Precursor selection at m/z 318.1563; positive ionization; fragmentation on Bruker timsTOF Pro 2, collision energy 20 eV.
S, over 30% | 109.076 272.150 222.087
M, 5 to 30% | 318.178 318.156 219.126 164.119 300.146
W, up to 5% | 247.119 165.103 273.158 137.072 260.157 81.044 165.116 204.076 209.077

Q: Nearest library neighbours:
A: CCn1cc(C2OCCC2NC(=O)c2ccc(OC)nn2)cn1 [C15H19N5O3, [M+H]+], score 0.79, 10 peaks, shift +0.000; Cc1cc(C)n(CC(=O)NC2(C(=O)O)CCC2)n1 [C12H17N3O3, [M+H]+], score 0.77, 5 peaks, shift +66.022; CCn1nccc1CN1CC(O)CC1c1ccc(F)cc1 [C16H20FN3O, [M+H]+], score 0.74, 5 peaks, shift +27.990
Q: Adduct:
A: [M+H]+
Q: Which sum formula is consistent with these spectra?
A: C15H19N5O3
Q: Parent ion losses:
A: H2O (water) to 300.146
Q: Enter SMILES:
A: n1c(C(=O)NC2CCOC2c2cnn(CC)c2)cc(C)nc1O
